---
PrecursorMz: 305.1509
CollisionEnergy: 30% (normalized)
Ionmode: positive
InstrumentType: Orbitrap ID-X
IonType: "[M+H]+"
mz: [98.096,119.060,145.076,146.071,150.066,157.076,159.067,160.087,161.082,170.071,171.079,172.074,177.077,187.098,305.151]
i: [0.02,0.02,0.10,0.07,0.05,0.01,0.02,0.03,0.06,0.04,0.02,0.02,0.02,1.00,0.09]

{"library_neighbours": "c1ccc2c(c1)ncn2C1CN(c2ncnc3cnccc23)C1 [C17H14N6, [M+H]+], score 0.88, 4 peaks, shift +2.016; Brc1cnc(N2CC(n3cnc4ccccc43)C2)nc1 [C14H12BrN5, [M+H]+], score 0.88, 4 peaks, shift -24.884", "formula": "C17H16N6", "precursor_ion": "C17H17N6+", "fragments": "187.098 C10H11N4+; 146.071 C8H8N3+; 145.076 C9H9N2+", "smiles": "c1cccc2ncn(C3CN(c4nccn5nc(C)cc45)C3)c12"}
